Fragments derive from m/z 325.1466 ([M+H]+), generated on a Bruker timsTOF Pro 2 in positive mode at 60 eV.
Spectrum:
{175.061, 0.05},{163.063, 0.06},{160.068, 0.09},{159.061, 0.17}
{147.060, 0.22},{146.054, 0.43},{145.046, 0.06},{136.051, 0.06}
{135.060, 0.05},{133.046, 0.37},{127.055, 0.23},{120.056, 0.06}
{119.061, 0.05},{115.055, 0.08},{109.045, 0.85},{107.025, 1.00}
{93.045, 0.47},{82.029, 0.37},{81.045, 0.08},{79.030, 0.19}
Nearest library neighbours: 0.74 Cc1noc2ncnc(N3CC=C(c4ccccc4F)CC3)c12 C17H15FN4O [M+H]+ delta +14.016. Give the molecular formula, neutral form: C18H17FN4O. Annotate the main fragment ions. 146.054 C10H7F+; 133.046 C9H6F+; 109.045 C7H6F+. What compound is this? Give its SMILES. Cc1noc2ncnc(N3CC4(CCC4)C3c3ccc(F)cc3)c12.
